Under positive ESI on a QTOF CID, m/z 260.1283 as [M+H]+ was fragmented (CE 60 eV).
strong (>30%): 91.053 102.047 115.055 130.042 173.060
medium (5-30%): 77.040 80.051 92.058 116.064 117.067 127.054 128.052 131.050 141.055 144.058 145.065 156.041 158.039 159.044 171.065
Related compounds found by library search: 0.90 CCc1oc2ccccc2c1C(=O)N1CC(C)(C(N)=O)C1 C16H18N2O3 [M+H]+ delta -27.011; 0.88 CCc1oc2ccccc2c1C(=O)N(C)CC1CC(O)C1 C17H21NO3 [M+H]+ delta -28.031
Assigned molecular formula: C15H17NO3
Can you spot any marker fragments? 77.040 = phenyl
How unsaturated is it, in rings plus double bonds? 8
Translate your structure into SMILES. C(C)c1oc2ccccc2c1C(=O)NC1CCOC1
Q: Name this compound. 2-ethyl-N-(oxolan-3-yl)-1-benzofuran-3-carboxamide
